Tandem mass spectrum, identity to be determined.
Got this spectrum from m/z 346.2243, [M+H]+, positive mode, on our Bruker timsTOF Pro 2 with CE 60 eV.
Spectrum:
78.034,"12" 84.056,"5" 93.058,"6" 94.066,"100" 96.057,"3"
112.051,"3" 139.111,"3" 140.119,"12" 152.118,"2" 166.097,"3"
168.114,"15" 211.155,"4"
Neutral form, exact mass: 345.2165. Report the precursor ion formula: C18H28N5O2+. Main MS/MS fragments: 168.114 C8H14N3O+, 140.119 C7H14N3+, 94.066 C6H8N+. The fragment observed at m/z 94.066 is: C6H8N+. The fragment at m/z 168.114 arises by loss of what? C10H14N2O. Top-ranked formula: C18H27N5O2. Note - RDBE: 8. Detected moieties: amide; morpholine. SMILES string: CC(CC(=O)N1CCOC(c2nc(C(C)(C)C)n[nH]2)C1)n1cccc1. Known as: 1-[2-(3-tert-butyl-1H-1,2,4-triazol-5-yl)morpholin-4-yl]-3-(1H-pyrrol-1-yl)butan-1-one.
